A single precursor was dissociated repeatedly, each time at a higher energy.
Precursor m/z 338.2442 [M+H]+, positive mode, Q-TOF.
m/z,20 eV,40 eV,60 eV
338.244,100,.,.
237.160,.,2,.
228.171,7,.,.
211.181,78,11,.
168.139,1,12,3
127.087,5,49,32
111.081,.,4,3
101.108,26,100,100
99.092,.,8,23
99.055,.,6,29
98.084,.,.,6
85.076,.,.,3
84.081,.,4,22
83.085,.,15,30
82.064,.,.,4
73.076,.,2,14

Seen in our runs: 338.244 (C18H32N3O3+) tops the low-energy scan, 101.108 (C5H13N2+) tops the high-energy scan.
1. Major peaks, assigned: 211.181 C12H23N2O+; 168.139 C10H18NO+; 127.087 C6H11N2O+; 101.108 C5H13N2+; 99.092 C5H11N2+; 99.055 C4H7N2O+; 84.081 C5H10N+; 83.085 C6H11+
2. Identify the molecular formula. C18H31N3O3
3. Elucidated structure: C1(CNC(=O)N2CCCN(C(=O)CC3CCCC3)CC2)CCCO1
